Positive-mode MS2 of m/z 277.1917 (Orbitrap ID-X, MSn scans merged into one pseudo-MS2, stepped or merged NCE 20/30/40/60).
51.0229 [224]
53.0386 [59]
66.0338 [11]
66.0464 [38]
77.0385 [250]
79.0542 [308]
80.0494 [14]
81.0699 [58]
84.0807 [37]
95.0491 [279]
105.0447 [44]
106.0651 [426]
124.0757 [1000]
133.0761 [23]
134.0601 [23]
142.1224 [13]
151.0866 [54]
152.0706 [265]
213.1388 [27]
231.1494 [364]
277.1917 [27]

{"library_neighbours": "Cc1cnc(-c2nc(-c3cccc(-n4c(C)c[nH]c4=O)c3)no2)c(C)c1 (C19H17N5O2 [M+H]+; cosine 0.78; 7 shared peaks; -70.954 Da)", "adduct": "[M+H]+", "formula": "C16H24N2O2", "fragments": "231.1494 C14H19N2O+; 124.0757 C7H10NO+; 106.0651 C7H8N+", "groups": "amide, pyridine", "smiles": "CCOC1CCCCC1NC(=O)c1ncc(C)cc1C"}
